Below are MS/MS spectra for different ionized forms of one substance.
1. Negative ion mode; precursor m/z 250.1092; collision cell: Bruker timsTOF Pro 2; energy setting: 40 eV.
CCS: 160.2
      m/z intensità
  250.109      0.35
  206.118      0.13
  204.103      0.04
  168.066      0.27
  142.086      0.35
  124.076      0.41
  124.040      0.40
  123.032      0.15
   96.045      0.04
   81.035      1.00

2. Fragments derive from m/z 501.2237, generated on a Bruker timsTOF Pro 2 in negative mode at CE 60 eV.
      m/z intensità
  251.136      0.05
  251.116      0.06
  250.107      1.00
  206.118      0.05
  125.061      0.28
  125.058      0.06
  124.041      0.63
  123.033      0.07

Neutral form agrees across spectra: 251.1165 from 250.1092 as [M-H]-, 251.1155 from 501.2237 as [2M-H]-.
1. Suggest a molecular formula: C13H17NO4
2. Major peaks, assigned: from the [2M-H]- precursor, 250.107 C13H16NO4-; 206.118 C12H16NO2-; 125.061 C7H9O2-; 124.041 C6H6NO2-; 123.033 C6H5NO2-
3. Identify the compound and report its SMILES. N(C(=O)c1ccoc1C)C1CCC(C(=O)O)CC1
